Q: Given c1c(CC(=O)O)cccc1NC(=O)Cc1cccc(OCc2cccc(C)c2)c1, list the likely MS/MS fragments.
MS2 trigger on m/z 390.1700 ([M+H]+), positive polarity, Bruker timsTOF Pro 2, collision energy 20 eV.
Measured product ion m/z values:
mz,intensity,formula
103.055,2,C8H7+
105.071,91,C8H9+
152.072,12,C8H10NO2+
164.071,2,C9H10NO2+
193.102,3,C15H13+
210.129,17,C15H16N+
211.114,29,C15H15O+
239.107,5,C16H15O2+
256.134,16,C16H18NO2+
298.109,6,C17H16NO4+
316.170,19,C22H22NO+
344.165,100,C23H22NO2+
372.161,5,C24H22NO3+
390.171,30,C24H24NO4+
